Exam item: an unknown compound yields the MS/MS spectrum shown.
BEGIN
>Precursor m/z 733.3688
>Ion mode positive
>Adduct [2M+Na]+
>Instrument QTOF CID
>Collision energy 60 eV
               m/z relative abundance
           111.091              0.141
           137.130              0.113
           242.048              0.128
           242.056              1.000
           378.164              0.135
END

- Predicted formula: C20H25N3O3
- Tentative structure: CC1(C)C2CCC1(C)C(OC(=O)CCc1nc(-c3cccnc3)no1)C2
